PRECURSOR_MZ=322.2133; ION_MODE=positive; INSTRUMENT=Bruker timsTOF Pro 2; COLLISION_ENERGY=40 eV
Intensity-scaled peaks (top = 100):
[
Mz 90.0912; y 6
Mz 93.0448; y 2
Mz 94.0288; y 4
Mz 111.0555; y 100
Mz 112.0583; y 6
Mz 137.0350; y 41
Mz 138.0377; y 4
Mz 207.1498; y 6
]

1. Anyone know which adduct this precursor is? [M+H]+
2. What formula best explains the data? C17H27N3O3
3. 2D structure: CCC(CO)NC(=O)Nc1ncccc1OCC1CCCCC1
